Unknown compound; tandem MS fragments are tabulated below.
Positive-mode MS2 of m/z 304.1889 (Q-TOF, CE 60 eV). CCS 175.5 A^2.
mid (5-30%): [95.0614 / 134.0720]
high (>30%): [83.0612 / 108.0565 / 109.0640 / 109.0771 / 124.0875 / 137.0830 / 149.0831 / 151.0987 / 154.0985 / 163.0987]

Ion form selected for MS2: [M+H]+
What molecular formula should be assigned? C14H21N7O
Write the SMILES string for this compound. c1(C)nc(C)nn1CC1CN(c2cc(C)nc(N)n2)CCO1
Best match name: 4-{2-[(3,5-dimethyl-1H-1,2,4-triazol-1-yl)methyl]morpholin-4-yl}-6-methylpyrimidin-2-amine
